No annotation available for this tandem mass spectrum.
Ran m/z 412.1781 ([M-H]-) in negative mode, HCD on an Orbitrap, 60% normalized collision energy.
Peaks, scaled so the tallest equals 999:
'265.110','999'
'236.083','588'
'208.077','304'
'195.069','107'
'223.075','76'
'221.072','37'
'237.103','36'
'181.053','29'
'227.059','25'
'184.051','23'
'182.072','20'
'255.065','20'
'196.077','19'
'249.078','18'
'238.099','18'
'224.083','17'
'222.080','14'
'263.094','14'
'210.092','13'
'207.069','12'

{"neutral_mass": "413.1852", "precursor_ion": "C24H22N5O2-", "fragments": "265.110 C15H13N4O-; 237.103 C15H13N2O-; 236.083 C14H10N3O-; 223.075 C13H9N3O-; 221.072 C14H9N2O-", "formula": "C24H23N5O2", "rdbe": "16", "groups": "urea; benzene ring; pyrazole; pyrimidine", "smiles": "CCc1cccc(NC(=O)N2CCc3nc4cc(-c5ccccc5)[nH]n4c(=O)c3C2)c1"}
